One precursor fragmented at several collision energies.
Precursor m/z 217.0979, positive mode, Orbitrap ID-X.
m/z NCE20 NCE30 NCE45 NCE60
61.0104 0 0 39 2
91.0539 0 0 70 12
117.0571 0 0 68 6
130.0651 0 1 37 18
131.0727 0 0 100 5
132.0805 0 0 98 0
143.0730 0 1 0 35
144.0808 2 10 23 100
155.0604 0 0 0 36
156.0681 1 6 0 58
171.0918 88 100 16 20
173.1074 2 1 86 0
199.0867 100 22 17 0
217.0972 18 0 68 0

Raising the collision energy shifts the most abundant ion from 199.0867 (C12H11N2O+) to 144.0808 (C10H10N+).
- State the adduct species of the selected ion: [M+H]+
- Which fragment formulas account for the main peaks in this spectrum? 199.0867 C12H11N2O+, 173.1074 C11H13N2+, 171.0918 C11H11N2+, 156.0681 C10H8N2+, 155.0604 C10H7N2+, 144.0808 C10H10N+, 143.0730 C10H9N+, 130.0651 C9H8N+
- Assigned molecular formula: C12H12N2O2
- Resolved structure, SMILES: Cn1nc(C2CC2C(=O)O)c2ccccc21
